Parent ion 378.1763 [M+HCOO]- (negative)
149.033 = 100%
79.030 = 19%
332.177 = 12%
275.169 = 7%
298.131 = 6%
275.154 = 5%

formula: C14H22F3N5O
name: 3-methyl-1-[(1-{[1-methyl-3-(trifluoromethyl)-1H-pyrazol-5-yl]methyl}piperidin-2-yl)methyl]urea
smiles: CNC(=O)NCC1CCCCN1Cc1cc(C(F)(F)F)nn1C
instrument: Bruker timsTOF Pro 2
collision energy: 40 eV
ccs: 186.6
